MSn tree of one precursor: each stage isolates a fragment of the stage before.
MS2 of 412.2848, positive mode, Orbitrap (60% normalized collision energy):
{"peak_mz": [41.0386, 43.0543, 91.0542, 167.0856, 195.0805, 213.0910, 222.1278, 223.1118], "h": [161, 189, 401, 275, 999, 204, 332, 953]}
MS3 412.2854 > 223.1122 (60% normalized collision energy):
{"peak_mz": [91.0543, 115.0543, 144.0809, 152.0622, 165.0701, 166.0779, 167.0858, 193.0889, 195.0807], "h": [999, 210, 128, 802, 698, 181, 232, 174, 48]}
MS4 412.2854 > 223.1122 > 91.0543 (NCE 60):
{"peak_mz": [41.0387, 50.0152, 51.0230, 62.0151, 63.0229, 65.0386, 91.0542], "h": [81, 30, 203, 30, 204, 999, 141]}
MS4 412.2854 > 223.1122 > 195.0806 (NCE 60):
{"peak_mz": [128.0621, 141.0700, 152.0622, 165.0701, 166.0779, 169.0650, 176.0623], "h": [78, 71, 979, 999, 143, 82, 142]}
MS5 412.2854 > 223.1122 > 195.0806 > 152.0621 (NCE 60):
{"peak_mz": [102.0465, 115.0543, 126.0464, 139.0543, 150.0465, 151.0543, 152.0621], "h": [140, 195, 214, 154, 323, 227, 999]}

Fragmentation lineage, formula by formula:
C26H38NO3+ -(C10H23NO2)-> C16H15O+ -(C9H8O)-> C7H7+
C26H38NO3+ -(C10H23NO2)-> C16H15O+ -(C2H4)-> C14H11O+ -(C2H3O)-> C12H8+
1. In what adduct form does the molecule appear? [M+H]+
2. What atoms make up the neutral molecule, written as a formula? C26H37NO3
3. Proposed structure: CC(C)C(=O)Oc1ccc(CO)cc1C(CCN(C(C)C)C(C)C)c1ccccc1
4. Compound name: Fesoterodine
